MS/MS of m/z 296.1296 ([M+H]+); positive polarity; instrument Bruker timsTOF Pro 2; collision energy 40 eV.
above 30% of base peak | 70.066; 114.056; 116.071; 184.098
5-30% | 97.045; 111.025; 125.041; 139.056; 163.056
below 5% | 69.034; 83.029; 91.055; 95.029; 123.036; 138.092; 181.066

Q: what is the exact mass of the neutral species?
295.1220
Parent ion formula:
C15H19FNO4+
Annotation, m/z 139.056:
C8H8FO+
m/z 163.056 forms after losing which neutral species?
C5H11NO3
Is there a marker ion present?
70.066 = pyrrolinium (proline/pyrrolidine immonium)
Top-ranked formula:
C15H18FNO4
Predicted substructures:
carboxylic acid; amide; benzene ring; pyrrolidine; aryl fluoride
Q: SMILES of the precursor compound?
O=C(O)C1CCCN1C(=O)CCCOc1ccccc1F
